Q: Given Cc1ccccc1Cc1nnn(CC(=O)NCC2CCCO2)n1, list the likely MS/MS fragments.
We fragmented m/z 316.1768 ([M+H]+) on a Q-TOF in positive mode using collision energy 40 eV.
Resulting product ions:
tall (above 30% of base peak) at m/z 105.0705 [C8H9+].
medium (5-30%) at m/z 159.0929, 131.0741, 103.0552 [C8H7+], 100.0400 [C4H6NO2+], 84.0813 [C5H10N+], 79.0548 [C6H7+], 77.0392 [C6H5+].
short (below 5%) at m/z 142.0871 [C7H12NO2+], 130.0657, 100.0764 [C5H10NO+], 86.0969 [C5H12N+], 85.0656 [C5H9O+].
